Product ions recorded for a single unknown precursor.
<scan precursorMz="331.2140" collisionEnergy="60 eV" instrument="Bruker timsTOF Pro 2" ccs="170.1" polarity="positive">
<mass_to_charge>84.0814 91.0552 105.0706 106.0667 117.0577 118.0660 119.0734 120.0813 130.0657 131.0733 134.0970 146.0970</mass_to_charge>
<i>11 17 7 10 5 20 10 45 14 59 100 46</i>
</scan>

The [M+H]+ assignment implies a neutral mass of 331.2140 - 1.0073 = 330.2067 Da.
Accurate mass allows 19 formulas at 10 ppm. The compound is C18H26N4O2 (+3.5 ppm, 8 rings plus double bonds).
Subformula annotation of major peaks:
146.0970 C10H12N+, loss of C8H15N3O2
134.0970 C9H12N+, loss of C9H15N3O2
131.0733 C9H9N+, loss of C9H18N3O2
130.0657 C9H8N+, loss of C9H19N3O2
120.0813 C8H10N+, loss of C10H17N3O2
118.0660 C8H8N+, loss of C10H19N3O2
91.0552 C7H7+, loss of C11H20N4O2; benzyl/tropylium
Substructures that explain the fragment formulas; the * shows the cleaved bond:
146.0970 *CCN(C)c1ccccc1C*
91.0552 *Cc1ccccc1*
The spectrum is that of N-(1-acetylpiperidin-4-yl)-1-methyl-2,3,4,5-tetrahydro-1H-1,4-benzodiazepine-4-carboxamide, C18H26N4O2, SMILES CC(=O)N1CCC(NC(=O)N2CCN(C)c3ccccc3C2)CC1.
